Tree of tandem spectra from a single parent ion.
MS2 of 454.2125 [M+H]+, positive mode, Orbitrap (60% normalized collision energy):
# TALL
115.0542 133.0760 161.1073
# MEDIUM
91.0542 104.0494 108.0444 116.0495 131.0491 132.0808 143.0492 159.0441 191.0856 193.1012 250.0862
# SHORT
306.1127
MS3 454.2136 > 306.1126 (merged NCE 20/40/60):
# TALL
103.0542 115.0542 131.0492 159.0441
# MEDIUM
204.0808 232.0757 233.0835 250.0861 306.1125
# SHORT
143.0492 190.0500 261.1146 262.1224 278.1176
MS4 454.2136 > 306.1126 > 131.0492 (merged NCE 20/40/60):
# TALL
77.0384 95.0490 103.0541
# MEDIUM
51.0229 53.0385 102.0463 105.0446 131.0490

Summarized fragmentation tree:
C28H28N3O3+ -(C9H12N2)-> C19H16NO3+ -(C10H9NO2)-> C9H7O+
1. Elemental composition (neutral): C28H27N3O3
2. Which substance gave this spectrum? 2-(4-ethoxyphenyl)-3a,9-diphenylperhydro-pyrazolo[1,2-a]pyrrolo[3,4-c]pyrazole-1,3-dione
3. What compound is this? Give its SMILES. C1(=O)C2C(c3ccccc3)N3CCCN3C2(c2ccccc2)C(=O)N1c1ccc(OCC)cc1
